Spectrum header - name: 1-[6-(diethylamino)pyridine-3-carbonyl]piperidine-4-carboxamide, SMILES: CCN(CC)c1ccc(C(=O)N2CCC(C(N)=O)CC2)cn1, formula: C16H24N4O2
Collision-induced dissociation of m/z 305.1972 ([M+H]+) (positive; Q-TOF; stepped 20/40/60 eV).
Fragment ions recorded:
{"m_z": [82.066,93.046,94.066,121.040,149.072,151.087,177.103,179.118,305.198], "abundance": [3,3,2,4,36,4,37,5,100], "assignment": ["C5H8N+","C5H5N2+","C6H8N+","C6H5N2O+","C8H9N2O+","C8H11N2O+","C10H13N2O+","C10H15N2O+","C16H25N4O2+"]}
